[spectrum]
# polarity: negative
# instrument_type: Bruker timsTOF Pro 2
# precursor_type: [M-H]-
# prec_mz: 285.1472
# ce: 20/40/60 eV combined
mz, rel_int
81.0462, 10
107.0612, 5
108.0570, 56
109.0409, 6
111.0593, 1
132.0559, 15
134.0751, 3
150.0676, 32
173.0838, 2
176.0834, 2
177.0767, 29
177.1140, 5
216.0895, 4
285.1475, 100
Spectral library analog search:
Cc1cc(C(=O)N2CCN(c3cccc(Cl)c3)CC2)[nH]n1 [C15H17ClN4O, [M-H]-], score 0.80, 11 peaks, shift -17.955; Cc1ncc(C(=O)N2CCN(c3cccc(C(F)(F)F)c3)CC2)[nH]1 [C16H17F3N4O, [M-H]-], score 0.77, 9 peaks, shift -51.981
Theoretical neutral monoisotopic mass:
286.1542
Formulas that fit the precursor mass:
C16H21F3O (+0.1 ppm), C14H18N6O (+0.9 ppm), C10H23FN2O6 (+1.6 ppm), C11H24F2N2O2S (+6.4 ppm), C8H20F2N6O3 (-7.1 ppm); 19 CHNOPSFCl formulas within 10 ppm
Which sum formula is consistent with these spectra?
C14H18N6O
Q: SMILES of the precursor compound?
Cc1cc(C(=O)N2CCN(c3ccnc(C)n3)CC2)[nH]n1
Name:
2-methyl-4-[4-(3-methyl-1H-pyrazole-5-carbonyl)piperazin-1-yl]pyrimidine
